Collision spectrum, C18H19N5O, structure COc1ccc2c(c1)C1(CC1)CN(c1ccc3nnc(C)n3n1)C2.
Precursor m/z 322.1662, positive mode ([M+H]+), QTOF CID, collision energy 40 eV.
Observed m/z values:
msms <- data.frame(mass = c(135.067, 143.078, 144.058, 144.081, 145.089, 146.070, 156.082, 157.089, 158.060, 158.073, 159.078, 160.078, 161.092, 162.078, 171.081, 173.087, 185.072, 188.108, 322.167),
  int = c(100.0, 7.0, 7.6, 10.4, 14.9, 9.0, 8.8, 8.2, 7.6, 17.3, 16.1, 28.2, 12.7, 44.4, 9.9, 46.3, 26.6, 29.3, 34.1),
  ion = c("C6H7N4+", NA, NA, "C10H10N+", "C10H11N+", NA, "C11H10N+", "C11H11N+", "C10H8NO+", NA, NA, "C10H10NO+", NA, "C7H8N5+", "C12H11O+", NA, NA, "C12H14NO+", "C18H20N5O+"))
Collision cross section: 181.0
